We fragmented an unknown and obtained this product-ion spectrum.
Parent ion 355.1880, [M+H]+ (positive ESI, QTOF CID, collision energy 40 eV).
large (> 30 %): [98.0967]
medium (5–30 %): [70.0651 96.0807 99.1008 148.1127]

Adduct [M+H]+ -> M = 355.1880 - 1.0073 = 354.1807 Da
Of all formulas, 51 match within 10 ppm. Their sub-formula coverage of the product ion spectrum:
C18H22N6O2 +0.8 ppm, 94%
C13H23ClN10 +3.3 ppm, 94%
C17H26N2O6 +4.6 ppm, 94%
Fragment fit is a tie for C18H22N6O2 and C13H23ClN10. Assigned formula C18H22N6O2 (+0.8 ppm, RDBE 11).
Peak-by-peak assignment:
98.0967 C6H12N+, loss of C12H11N5O2
96.0807 C6H10N+, loss of C12H13N5O2
70.0651 C4H8N+, loss of C14H15N5O2
Fragment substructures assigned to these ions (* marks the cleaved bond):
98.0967 *C1CCN(C)CC1
96.0807 *C1CCN(C)CC1
The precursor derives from 6-[3-(furan-2-yl)-1,2,4-oxadiazol-5-yl]-1-(1-methylpiperidin-4-yl)-4,5,6,7-tetrahydro-1H-1,2,3-benzotriazole (C18H22N6O2), SMILES c1(-c2noc(C3CCc4nnn(C5CCN(C)CC5)c4C3)n2)ccco1.
